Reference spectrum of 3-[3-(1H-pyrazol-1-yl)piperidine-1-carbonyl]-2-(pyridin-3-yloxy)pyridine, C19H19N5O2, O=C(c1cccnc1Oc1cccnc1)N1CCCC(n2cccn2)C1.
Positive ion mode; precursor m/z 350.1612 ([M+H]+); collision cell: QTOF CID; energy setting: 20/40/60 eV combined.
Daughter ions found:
m/z (Th)  abundance
===================
199.051   100
350.162   41
282.124   11
171.056   9
116.050   8
143.061   5
78.034    3
172.039   3
142.053   2
CCS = 178.9
